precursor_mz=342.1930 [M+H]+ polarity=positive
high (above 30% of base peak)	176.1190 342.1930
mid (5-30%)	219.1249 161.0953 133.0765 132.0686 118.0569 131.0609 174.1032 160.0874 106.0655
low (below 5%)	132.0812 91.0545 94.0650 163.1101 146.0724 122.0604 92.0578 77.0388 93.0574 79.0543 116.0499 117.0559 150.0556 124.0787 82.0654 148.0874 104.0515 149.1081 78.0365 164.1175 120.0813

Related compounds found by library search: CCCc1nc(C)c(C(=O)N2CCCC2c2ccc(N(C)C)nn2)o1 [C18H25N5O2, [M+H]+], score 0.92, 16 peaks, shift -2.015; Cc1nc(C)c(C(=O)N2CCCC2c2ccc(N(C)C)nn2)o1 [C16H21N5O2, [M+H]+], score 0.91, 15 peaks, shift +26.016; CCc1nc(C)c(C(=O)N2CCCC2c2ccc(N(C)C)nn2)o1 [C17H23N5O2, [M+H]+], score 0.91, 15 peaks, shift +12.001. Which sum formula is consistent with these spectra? C18H23N5O2. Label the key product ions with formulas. 219.1249 C11H15N4O+; 176.1190 C10H14N3+; 174.1032 C10H12N3+; 160.0874 C9H10N3+; 133.0765 C8H9N2+; 132.0686 C8H8N2+; 131.0609 C8H7N2+; 106.0655 C7H8N+. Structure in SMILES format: Cc1nc(C2CC2)oc1C(=O)N1CCCC1c1ccc(N(C)C)nn1. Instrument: Bruker timsTOF Pro 2. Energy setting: stepped 20/40/60 eV. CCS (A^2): 188.0.
